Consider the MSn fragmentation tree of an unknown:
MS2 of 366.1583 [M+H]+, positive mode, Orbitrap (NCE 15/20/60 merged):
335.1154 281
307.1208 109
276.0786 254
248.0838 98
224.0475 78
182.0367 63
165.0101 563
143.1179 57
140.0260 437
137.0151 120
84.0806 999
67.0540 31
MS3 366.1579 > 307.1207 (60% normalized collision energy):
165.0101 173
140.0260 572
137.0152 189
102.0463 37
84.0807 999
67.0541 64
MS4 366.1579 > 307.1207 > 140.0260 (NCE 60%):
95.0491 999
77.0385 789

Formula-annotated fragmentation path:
C18H25ClN3O3+ -(C2H5NO)-> C16H20ClN2O2+ -(C9H13NO2)-> C7H7ClN+
{"formula": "C18H24ClN3O3", "name": "1-[3-(4-chlorophenyl)-3-acetamidopropanamido]-N-methylcyclopentane-1-carboxamide", "smiles": "CNC(=O)C1(NC(=O)CC(NC(C)=O)c2ccc(Cl)cc2)CCCC1"}
